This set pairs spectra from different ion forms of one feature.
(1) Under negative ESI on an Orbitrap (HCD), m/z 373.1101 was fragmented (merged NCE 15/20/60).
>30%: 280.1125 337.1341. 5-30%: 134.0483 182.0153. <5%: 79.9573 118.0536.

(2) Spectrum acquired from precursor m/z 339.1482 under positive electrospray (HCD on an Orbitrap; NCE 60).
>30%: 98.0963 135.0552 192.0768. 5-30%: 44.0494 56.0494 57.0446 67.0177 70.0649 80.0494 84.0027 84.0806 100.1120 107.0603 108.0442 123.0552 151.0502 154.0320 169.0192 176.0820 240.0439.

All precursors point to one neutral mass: 338.1407 from 373.1101 as [M+Cl]-; 338.1409 from 339.1482 as [M+H]+.
1. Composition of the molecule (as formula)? C15H22N4O3S
2. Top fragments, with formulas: from the [M+Cl]- precursor, 337.1341 C15H21N4O3S-
3. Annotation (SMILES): Cc1nnc(-c2c(C)[nH]c(C)c2S(=O)(=O)N2CCCC(C)C2)o1
